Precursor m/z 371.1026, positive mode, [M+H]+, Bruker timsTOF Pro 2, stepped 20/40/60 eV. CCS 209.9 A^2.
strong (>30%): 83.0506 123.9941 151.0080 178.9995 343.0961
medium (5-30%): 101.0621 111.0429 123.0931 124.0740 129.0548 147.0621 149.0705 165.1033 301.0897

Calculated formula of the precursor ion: C17H16ClN6O2+
Neutral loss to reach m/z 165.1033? C8H3ClN4O
Deduce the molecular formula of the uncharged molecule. C17H15ClN6O2
Calculate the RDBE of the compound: 13
2D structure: CC(=O)Nc1cc(NC(=O)c2ccc(-n3cnnn3)cc2Cl)ccc1C
